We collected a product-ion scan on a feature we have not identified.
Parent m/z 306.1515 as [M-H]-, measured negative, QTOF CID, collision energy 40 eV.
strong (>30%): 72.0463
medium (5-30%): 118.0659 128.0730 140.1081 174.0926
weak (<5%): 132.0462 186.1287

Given [M-H]-, one obtains M = 306.1515 + 1.0073 = 307.1588 Da.
21 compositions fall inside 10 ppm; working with C17H22FNO3 (+1.3 ppm; RDBE 7).
Given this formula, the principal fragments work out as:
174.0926 C11H12NO-, loss of C6H9FO2
140.1081 C8H14NO-, loss of C9H7FO2
128.0730 C6H10NO2-, loss of C11H11FO
118.0659 C8H8N-, loss of C9H13FO3
72.0463 C3H6NO-, loss of C14H15FO2
Substructure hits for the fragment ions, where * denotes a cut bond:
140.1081 *C(C)C(=O)N1CCC(*)(C)C1
128.0730 *N1CCC(C)(C(=O)O)C1
All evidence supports C17H22FNO3 with the connectivity CC(CCc1ccccc1F)C(=O)N1CCC(C)(C(=O)O)C1.
